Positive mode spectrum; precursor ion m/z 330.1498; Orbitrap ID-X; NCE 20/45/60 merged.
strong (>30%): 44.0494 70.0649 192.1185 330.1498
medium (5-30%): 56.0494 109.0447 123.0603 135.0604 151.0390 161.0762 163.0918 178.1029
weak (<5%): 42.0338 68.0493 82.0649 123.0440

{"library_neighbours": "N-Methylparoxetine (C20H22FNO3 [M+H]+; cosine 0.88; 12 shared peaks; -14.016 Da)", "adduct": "[M+H]+", "formula": "C19H20FNO3", "fragments": "192.1185 C12H15FN+, 163.0918 C11H12F+, 151.0390 C8H7O3+, 135.0604 C9H8F+, 123.0603 C8H8F+, 109.0447 C7H6F+, 70.0649 C4H8N+, 44.0494 C2H6N+", "diagnostic_ions": "109.0447 = fluorobenzyl", "groups": "secondary amine, benzene ring, piperidine, aryl fluoride", "name": "paroxetine", "smiles": "Fc1ccc(C2CCNCC2COc2ccc3c(c2)OCO3)cc1"}
